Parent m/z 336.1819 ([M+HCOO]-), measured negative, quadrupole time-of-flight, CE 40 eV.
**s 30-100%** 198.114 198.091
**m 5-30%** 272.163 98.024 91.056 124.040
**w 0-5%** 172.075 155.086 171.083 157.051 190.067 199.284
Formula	C17H25NO3
Groups	amide; alcohol; benzene ring
Smiles	OC(Cc1ccccc1)C(=O)NC1CC(OC(C)(C)C)C1
